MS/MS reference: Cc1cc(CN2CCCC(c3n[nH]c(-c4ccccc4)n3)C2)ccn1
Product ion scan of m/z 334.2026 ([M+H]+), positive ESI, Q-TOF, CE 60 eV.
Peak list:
77.039:35[C6H5+] 78.034:15[C5H4N+] 79.054:16[C6H7+] 94.065:94[C6H8N+] 96.081:14[C6H10N+] 104.050:50[C7H6N+] 106.066:68[C7H8N+] 119.061:16[C7H7N2+] 146.072:19[C8H8N3+] 172.087:100[C10H10N3+] 196.087:13[C12H10N3+] 198.103:37[C12H12N3+]
CCS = 180.6
